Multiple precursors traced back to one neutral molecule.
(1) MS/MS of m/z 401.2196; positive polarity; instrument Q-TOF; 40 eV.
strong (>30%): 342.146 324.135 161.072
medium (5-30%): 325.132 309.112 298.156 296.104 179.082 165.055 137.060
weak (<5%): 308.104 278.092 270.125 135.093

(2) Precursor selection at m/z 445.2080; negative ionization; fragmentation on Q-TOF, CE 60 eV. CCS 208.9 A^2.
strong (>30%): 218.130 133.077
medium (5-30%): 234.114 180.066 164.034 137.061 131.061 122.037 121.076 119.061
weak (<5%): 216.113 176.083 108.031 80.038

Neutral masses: 400.2123 from 401.2196 as [M+H]+, 400.2098 from 445.2080 as [M+HCOO]-.
- Provide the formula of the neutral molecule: C21H28N4O4
- Main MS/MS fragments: from the [M+H]+ precursor, 342.146 C18H20N3O4+; 325.132 C17H17N4O3+; 324.135 C18H18N3O3+; 165.055 C9H9O3+; 161.072 C9H9N2O+
- Identify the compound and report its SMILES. COc1cc(OC)cc(C(=O)NCC2CCn3ncc(C(=O)NC(C)C)c3C2)c1
